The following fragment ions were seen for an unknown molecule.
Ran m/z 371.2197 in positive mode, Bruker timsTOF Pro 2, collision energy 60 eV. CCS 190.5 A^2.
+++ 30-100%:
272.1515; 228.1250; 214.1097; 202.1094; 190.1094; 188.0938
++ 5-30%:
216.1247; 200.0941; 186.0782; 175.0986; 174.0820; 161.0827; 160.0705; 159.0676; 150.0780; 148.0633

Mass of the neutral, [M+H]+ basis: 371.2197 - 1.0073 = 370.2124 Da
Within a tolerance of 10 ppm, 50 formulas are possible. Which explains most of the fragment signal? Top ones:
C19H26N6O2 +1.9 ppm, 98%
C17H31N4O3P -2.6 ppm, 97%
C18H30N2O6 +5.5 ppm, 94%
Tie-break: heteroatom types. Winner C19H26N6O2 (+1.9 ppm, RDBE 10); runner-up C17H31N4O3P needs more element kinds.
MS2 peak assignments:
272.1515 C14H18N5O+, loss of C5H9NO
228.1250 C12H14N5+, loss of C7H13NO2
214.1097 C11H12N5+, loss of C8H15NO2
202.1094 C10H12N5+, loss of C9H15NO2
200.0941 C10H10N5+, loss of C9H17NO2
190.1094 C9H12N5+, loss of C10H15NO2
188.0938 C9H10N5+, loss of C10H17NO2
161.0827 C8H9N4+, loss of C11H18N2O2
159.0676 C8H7N4+, loss of C11H20N2O2
Hit: 2-[(9-cyclopropyl-9H-purin-6-yl)[(oxolan-2-yl)methyl]amino]-1-(pyrrolidin-1-yl)ethan-1-one, C19H26N6O2, O=C(CN(CC1CCCO1)c1ncnc2c1ncn2C1CC1)N1CCCC1
